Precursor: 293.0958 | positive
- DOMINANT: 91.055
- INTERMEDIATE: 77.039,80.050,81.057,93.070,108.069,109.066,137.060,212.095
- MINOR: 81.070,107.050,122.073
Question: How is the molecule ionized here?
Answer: [M+H]+
Question: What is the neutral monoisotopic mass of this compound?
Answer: 292.0882
Question: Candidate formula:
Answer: C14H16N2O3S
Question: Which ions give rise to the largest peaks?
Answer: 122.073 C8H10O+, 109.066 C7H9O+, 108.069 C6H8N2+, 107.050 C7H7O+, 93.070 C7H9+, 91.055 C7H7+, 80.050 C5H6N+, 77.039 C6H5+
Question: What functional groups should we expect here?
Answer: methoxy; sulfonamide; benzene ring; pyridine
Question: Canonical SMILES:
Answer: COc1ccc(C)cc1S(=O)(=O)Nc1cc(C)ccn1
Question: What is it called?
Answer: 2-methoxy-5-methyl-N-(4-methylpyridin-2-yl)benzene-1-sulfonamide
Question: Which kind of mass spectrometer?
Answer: Bruker timsTOF Pro 2
Question: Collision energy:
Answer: 40 eV
Question: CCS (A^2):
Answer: 163.1
